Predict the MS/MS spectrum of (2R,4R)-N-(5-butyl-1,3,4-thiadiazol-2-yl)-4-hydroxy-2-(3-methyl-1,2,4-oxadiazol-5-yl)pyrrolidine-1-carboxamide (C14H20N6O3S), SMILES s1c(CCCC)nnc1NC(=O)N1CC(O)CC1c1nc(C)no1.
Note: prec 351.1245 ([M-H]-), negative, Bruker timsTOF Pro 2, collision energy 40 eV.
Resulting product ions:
{"mz": [66.0356,84.0455,99.0568,109.0411,127.0512,134.0351,156.0601,167.0562],
 "intensity": [22,12,69,100,61,30,17,10],
 "ion": ["C4H4N-","C4H6NO-","C4H7N2O-","C5H5N2O-","C5H7N2O2-","C6H4N3O-","C6H10N3S-","C6H7N4O2-"]}
CCS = 192.2
